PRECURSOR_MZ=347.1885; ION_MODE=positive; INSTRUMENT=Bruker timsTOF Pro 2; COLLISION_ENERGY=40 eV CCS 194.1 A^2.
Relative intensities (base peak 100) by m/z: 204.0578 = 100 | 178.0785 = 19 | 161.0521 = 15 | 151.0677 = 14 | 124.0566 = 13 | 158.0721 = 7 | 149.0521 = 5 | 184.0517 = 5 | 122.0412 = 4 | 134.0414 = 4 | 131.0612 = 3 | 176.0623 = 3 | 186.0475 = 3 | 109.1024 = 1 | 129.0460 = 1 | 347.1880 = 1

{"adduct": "[M+H]+", "neutral_mass": "346.1805", "formula": "C18H23FN4O2", "smiles": "CC1(C)CC(NC(=O)Nc2cnn(-c3ccccc3F)c2)C(C)(C)O1"}
